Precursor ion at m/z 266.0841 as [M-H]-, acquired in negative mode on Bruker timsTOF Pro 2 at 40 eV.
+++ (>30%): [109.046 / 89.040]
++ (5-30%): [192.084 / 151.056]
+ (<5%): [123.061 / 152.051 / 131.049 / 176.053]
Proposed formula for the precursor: C13H13FNO4-. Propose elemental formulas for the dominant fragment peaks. 192.084 C11H11FNO-, 109.046 C7H6F-, 89.040 C7H5-. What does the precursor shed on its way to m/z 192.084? C2H2O3. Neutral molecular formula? C13H14FNO4. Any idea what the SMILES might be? Cc1c(F)cccc1C(=O)NC1(C(=O)O)CCOC1.
